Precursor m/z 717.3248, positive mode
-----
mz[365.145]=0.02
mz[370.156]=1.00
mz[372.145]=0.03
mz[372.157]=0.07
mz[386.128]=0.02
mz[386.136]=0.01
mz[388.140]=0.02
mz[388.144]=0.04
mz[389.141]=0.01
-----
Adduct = [2M+Na]+
Formula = C18H25N3O2S
Instrument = Bruker timsTOF Pro 2
Collision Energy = 20 eV
Ccs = 269.1
